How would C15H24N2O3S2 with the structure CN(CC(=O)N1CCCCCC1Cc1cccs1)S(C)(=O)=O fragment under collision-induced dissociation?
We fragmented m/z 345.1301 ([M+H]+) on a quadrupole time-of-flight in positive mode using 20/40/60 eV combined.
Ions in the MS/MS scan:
"m/z","norm. int.","Ion"
"95.0865","2","C7H11+"
"97.0116","13","C5H5S+"
"98.0973","20","C6H12N+"
"122.0279","53","C3H8NO2S+"
"126.0922","5","C7H12NO+"
"137.0430","3","C8H9S+"
"176.0751","7",""
"179.0895","7","C11H15S+"
"196.1162","3","C11H18NS+"
"219.1170","5","C9H19N2O2S+"
"247.1115","100","C10H19N2O3S+"
"261.1276","2","C11H21N2O3S+"
"267.1532","3","C14H23N2OS+"
"302.0884","5","C13H20NO3S2+"
"345.1313","46","C15H25N2O3S2+"
Ion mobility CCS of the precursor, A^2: 172.6
